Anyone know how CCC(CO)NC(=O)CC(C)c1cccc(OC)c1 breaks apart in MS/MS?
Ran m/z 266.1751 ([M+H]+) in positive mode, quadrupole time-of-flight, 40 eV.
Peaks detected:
# Mass,abundance,Annotation
135.0809,100,C9H11O+
105.0702,42,C8H9+
121.0648,11,C8H9O+
103.0542,11,C8H7+
79.0543,11,C6H7+
120.0572,9,C8H8O+
90.0916,8,C4H12NO+
77.0385,5,C6H5+
91.0543,4,C7H7+
